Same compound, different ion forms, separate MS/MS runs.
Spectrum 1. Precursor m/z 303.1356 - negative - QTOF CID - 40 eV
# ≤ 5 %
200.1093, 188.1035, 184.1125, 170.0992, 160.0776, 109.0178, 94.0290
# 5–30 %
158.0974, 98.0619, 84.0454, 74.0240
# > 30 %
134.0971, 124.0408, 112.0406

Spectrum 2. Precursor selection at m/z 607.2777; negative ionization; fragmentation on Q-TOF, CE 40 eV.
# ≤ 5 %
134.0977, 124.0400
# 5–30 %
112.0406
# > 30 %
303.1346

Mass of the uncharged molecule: 304.1429 from 303.1356 as [M-H]-, 304.1425 from 607.2777 as [2M-H]-.
Formula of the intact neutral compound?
C16H20N2O4
Which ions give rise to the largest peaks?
from the [M-H]- precursor, 134.0971 C9H12N-; 124.0408 C6H6NO2-; 112.0406 C5H6NO2-; 84.0454 C4H6NO-; 74.0240 C2H4NO2-
Which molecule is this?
2-{[5-oxo-1-(2,4,6-trimethylphenyl)pyrrolidin-3-yl]formamido}acetic acid
Any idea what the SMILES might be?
Cc1cc(C)c(N2CC(C(=O)NCC(=O)O)CC2=O)c(C)c1
